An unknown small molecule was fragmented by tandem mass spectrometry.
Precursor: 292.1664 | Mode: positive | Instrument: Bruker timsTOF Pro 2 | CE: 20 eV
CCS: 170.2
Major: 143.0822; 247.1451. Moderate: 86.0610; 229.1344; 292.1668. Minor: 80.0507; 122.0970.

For [M+H]+ the neutral molecule weighs 292.1664 - 1.0073 = 291.1591.
15 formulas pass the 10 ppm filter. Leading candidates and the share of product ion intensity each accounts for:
C12H22FN3O4 -1.1 ppm, 31%
C15H21N3O3 +2.9 ppm, 94%
C8H18FN9O2 +8.2 ppm, 31%
The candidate C15H21N3O3 wins on explained fragment intensity; error +2.9 ppm, RDBE 7.
Interpretation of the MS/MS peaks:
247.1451 C14H19N2O2+, loss of formamide (or NH3 + CO) (CH3NO)
229.1344 C14H17N2O+, loss of CH5NO2
143.0822 C6H11N2O2+, loss of C9H11NO
86.0610 C4H8NO+, loss of C11H14N2O2
Final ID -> CCN(C(=O)CN1CC(O)CC1C(N)=O)c1ccccc1 | C15H21N3O3
Other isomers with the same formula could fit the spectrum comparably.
